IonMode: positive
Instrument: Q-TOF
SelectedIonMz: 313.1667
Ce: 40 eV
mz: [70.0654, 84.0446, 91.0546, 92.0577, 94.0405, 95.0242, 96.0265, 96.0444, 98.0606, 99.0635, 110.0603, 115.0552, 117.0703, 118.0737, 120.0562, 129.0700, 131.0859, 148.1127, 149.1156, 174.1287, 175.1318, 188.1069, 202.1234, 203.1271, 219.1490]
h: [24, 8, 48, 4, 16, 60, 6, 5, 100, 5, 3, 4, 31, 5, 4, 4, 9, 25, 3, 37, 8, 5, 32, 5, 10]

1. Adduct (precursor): [M+H]+
2. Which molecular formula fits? C17H20N4O2
3. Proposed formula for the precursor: C17H21N4O2+
4. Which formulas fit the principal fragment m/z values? 98.0606 C5H8NO+, 95.0242 C4H3N2O+, 91.0546 C7H7+
5. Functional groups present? amide, lactam, benzene ring, pyrazole
6. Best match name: N-[2-oxo-1-(3-phenylpropyl)pyrrolidin-3-yl]-1H-pyrazole-3-carboxamide
7. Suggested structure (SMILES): O=C(NC1CCN(CCCc2ccccc2)C1=O)c1cc[nH]n1
